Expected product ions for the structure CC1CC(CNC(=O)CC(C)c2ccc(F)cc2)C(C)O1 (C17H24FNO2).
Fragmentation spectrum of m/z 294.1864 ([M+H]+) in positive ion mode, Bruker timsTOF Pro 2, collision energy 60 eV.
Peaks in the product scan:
strong (>30%): 103.0552 123.0613 [C8H8F+]
medium (5-30%): 77.0397 109.0455 [C7H6F+]
weak (<5%): 102.0479 121.0457 [C8H6F+]
